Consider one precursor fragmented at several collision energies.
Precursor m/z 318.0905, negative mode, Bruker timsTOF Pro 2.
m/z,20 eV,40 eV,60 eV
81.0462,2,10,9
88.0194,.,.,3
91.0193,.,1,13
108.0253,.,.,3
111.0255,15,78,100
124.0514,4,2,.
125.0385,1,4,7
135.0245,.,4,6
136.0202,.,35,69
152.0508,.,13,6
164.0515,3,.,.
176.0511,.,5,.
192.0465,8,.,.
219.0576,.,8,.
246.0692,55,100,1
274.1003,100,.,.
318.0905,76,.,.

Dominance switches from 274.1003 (C14H13FN3O2-) to 111.0255 (C6H4FO-) across the collision energy range.
1. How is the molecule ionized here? [M-H]-
2. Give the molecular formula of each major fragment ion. 274.1003 C14H13FN3O2-, 246.0692 C12H9FN3O2-, 136.0202 C7H3FNO-, 111.0255 C6H4FO-, 91.0193 C6H3O-
3. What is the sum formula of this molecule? C15H14FN3O4
4. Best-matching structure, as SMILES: Cn1ncc(C(=O)O)c1C(=O)NC1CCOc2ccc(F)cc21
